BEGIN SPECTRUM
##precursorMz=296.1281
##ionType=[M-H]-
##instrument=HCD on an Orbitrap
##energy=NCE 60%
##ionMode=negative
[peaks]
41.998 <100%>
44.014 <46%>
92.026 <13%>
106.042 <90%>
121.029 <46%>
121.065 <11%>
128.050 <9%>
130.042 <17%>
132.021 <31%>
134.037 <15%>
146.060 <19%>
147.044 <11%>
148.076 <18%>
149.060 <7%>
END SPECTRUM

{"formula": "C18H19NO3", "smiles": "COc1cccc(CC(=O)NC2c3ccccc3CC2O)c1"}
